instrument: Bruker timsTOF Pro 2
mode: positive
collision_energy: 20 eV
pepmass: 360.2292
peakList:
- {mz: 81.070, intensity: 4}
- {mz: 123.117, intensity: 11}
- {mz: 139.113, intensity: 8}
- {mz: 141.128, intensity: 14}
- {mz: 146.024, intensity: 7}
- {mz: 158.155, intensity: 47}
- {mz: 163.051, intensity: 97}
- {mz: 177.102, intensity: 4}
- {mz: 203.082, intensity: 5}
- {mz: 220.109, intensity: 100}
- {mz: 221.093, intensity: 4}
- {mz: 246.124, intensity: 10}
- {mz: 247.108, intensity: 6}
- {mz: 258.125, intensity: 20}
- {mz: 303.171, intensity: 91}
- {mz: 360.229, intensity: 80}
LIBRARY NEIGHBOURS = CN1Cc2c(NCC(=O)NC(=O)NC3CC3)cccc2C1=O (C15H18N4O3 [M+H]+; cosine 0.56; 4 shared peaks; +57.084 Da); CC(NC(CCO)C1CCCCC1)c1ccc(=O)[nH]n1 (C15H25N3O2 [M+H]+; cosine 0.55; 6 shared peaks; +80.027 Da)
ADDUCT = [M+H]+
CANDIDATE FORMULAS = C20H29N3O3 (+2.9 ppm), C15H29F4N3O2 (+6.5 ppm), C18H28F3N3O (+9.7 ppm); 27 CHNOPSFCl formulas within 10 ppm
FORMULA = C20H29N3O3
GROUPS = amide, urea, benzene ring
SMILES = CC(C)CC1CC(NC(=O)Nc2cccc(C(=O)NC3CC3)c2)CCO1
